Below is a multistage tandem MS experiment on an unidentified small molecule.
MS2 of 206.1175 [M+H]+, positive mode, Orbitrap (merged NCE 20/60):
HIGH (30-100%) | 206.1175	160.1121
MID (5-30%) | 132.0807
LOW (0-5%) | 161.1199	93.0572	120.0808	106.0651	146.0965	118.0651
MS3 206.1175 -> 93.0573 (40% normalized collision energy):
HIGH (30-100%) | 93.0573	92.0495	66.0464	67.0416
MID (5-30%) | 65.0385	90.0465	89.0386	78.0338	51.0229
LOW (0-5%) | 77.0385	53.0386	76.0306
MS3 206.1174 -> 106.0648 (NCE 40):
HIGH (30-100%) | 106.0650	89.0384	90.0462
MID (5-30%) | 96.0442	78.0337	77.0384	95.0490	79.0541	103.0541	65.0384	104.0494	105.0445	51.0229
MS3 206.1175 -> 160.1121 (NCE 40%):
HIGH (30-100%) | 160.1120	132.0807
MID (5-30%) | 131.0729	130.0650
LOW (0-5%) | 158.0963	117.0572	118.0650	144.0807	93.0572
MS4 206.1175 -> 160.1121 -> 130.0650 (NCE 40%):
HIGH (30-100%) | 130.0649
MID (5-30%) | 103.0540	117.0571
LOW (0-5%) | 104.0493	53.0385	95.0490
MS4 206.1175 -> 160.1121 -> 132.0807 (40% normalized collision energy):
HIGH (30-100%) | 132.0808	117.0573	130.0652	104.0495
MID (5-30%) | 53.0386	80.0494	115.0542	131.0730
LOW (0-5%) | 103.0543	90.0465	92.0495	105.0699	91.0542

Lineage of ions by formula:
C12H16NO2+ -(C6H9O2)-> C6H7N+
C12H16NO2+ -(C5H8O2)-> C7H8N+
C12H16NO2+ -(CH2O2)-> C11H14N+ -(C2H6)-> C9H8N+
C12H16NO2+ -(CH2O2)-> C11H14N+ -(C2H4)-> C9H10N+
1. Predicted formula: C12H15NO2
2. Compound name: 1-(pyridin-3-yl)cyclohexane-1-carboxylic acid
3. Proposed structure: O=C(O)C1(c2cccnc2)CCCCC1
